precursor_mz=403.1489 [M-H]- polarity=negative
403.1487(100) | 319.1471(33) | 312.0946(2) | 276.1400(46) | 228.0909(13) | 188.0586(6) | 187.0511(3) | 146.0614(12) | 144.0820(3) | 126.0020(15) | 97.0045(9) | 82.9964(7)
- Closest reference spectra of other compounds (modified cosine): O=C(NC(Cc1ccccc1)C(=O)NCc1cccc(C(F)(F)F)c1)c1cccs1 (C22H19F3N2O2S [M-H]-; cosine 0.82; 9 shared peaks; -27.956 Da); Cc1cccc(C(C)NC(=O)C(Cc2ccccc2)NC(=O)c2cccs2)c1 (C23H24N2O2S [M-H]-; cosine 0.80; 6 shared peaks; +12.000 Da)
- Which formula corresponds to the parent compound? C24H24N2O2S
- Compute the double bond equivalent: 14
- Output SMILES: O=C(NC(Cc1ccccc1)C(=O)NC1CCCc2ccccc21)c1cccs1
- MS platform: Bruker timsTOF Pro 2
- Energy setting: 20/40/60 eV combined
- CCS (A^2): 199.6
